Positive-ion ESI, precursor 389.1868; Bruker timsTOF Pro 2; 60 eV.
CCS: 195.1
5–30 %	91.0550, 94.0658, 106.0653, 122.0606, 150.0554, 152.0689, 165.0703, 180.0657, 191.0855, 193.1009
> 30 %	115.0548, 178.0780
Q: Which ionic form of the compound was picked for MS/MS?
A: [M+H]+
Q: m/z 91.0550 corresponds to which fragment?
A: C7H7+
Q: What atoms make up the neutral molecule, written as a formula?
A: C24H24N2O3
Q: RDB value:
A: 14
Q: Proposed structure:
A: O=C(c1coc(C2CCOCC2)n1)N1Cc2ccccc2C(c2ccccc2)C1
